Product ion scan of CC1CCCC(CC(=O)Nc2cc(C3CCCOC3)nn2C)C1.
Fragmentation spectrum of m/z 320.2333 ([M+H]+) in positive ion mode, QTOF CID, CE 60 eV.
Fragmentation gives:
strong (>30%): 110.0717 [C5H8N3+]
medium (5-30%): 69.0700 [C5H9+] 95.0857 [C7H11+] 98.0716 [C4H8N3+] 106.0651 [C7H8N+] 119.0613 [C7H7N2+] 124.0871 [C6H10N3+] 132.0688 [C8H8N2+] 136.0880 [C7H10N3+] 148.0880 [C8H10N3+] 164.1188 [C9H14N3+] 182.1296 [C9H16N3O+]
weak (<5%): 96.0559 [C4H6N3+] 96.0831 147.0922 [C9H11N2+] 149.0948
